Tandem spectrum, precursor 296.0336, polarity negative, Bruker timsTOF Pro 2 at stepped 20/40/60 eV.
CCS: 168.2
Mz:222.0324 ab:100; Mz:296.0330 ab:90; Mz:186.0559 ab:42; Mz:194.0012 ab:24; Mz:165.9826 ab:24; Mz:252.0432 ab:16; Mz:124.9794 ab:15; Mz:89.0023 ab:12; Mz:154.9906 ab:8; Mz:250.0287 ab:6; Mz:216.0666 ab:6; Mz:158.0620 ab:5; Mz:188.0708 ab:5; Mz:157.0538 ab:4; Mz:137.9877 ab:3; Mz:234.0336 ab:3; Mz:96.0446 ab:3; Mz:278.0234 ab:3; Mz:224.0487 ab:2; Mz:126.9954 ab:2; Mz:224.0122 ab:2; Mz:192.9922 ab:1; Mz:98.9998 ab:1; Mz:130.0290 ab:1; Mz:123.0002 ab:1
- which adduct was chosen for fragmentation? [M-H]-
- What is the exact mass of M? 297.0404
- Top-ranked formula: C13H12ClNO5
- What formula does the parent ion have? C13H11ClNO5-
- Top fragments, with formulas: 252.0432 C12H11ClNO3-; 222.0324 C11H9ClNO2-; 194.0012 C9H5ClNO2-; 186.0559 C11H8NO2-; 165.9826 C8H3ClO2-
- Give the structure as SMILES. O=C(O)C1CCCN1C(=O)c1cc(Cl)c2c(c1)OCO2
- Which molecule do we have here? (2R)-1-(7-chloro-1,3-dioxaindane-5-carbonyl)pyrrolidine-2-carboxylic acid
